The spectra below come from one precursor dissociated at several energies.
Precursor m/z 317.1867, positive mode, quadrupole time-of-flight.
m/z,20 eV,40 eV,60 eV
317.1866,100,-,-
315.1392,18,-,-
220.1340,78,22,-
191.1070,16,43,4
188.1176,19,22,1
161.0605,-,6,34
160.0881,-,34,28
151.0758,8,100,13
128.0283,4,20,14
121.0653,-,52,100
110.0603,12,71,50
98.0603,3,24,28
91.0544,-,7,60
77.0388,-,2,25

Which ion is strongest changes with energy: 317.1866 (C18H25N2O3+) at the low end, 121.0653 (C8H9O+) at the high end.
1. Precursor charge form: [M+H]+
2. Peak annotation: 220.1340 C13H18NO2+; 191.1070 C12H15O2+; 161.0605 C10H9O2+; 160.0881 C11H12O+; 151.0758 C9H11O2+; 121.0653 C8H9O+; 110.0603 C6H8NO+; 98.0603 C5H8NO+
3. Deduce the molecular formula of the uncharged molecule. C18H24N2O3
4. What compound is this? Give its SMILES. COc1ccc(OC)c(C2CCCN2Cc2nc(C)c(C)o2)c1
